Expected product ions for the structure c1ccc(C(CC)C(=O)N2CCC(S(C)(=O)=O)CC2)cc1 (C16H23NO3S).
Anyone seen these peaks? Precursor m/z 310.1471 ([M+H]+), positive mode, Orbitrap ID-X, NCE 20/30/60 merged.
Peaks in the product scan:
56.0492: 34 <C3H6N+> | 84.0803: 161 <C5H10N+> | 91.0538: 1000 <C7H7+> | 119.0851: 538 <C9H11+> | 164.0735: 619 <C6H14NO2S+> | 173.0064: 37 | 310.1468: 240 <C16H24NO3S+>
